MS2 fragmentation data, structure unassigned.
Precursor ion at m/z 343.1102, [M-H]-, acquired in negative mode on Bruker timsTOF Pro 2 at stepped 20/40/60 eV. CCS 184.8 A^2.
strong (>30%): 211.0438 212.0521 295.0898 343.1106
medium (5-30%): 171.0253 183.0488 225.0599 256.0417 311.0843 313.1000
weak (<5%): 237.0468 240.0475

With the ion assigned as [M-H]-, the free molecule has mass 343.1102 + 1.0073 = 344.1175.
Within 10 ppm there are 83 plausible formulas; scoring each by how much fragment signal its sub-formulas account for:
C12H25ClN2O5S +0.6 ppm, 73%
C18H17FN2O4 +0.7 ppm, 95%
C10H18F6N2O4 +1.2 ppm, 88%
Result: C18H17FN2O4 explains the most MS/MS signal at +0.7 ppm, RDBE 11.
Annotated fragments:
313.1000 C17H14FN2O3-, loss of formaldehyde (CH2O)
311.0843 C17H12FN2O3-, loss of CH4O
295.0898 C17H12FN2O2-, loss of CH4O2
212.0521 C13H7FNO-, loss of C5H9NO3
183.0488 C12H6FN-, loss of C6H10NO4
Structure: CC(CO)(CO)NC(=O)c1ccc2noc(-c3ccc(F)cc3)c2c1 (C18H17FN2O4).
